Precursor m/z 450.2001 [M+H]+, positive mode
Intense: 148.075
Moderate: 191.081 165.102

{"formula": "C23H26F3N3O3", "precursor_ion": "C23H27F3N3O3+", "rdbe": "11", "smiles": "O=C(NCc1cc2c([nH]c1=O)CCC2)NC(c1cccc(C(F)(F)F)c1)C1CCOCC1", "instrument": "Orbitrap ID-X", "collision_energy": "NCE 30%"}
